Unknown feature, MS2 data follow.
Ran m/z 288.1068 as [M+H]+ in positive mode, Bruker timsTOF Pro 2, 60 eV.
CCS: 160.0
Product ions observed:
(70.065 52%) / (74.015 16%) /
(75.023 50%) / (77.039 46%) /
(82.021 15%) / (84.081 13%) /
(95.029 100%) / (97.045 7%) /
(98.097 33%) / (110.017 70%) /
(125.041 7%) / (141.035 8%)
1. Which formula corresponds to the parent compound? C13H18FNO3S
2. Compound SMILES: COc1cc(S(=O)(=O)N2CCCCCC2)ccc1F
